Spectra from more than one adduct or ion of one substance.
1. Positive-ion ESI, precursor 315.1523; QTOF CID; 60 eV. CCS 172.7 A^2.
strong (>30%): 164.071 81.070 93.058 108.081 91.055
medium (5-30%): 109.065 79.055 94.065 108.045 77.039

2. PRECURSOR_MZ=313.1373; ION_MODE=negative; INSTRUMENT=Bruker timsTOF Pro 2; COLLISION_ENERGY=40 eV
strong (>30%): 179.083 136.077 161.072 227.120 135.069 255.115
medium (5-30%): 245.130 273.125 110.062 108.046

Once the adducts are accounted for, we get 314.1450 from 315.1523 as [M+H]+; 314.1446 from 313.1373 as [M-H]-.
1. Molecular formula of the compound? C15H20F2N2O3
2. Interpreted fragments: from the [M+H]+ precursor, 108.081 C7H10N+, 108.045 C6H6NO+, 94.065 C6H8N+, 93.058 C6H7N+
3. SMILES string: CCc1nc(O)c(C(=O)N2CCC(O)(C(F)F)CC2)cc1C
